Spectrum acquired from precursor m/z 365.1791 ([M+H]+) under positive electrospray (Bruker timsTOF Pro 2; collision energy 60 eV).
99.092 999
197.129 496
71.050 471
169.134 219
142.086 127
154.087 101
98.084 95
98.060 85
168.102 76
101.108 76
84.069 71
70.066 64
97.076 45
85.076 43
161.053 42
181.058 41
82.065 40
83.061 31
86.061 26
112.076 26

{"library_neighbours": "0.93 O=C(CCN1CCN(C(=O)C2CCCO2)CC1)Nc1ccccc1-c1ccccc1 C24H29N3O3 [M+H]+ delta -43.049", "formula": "C18H22F2N4O2", "rdbe": "9", "smiles": "O=C(C1CCCO1)N1CCN(Cc2nc3ccccc3n2C(F)F)CC1"}
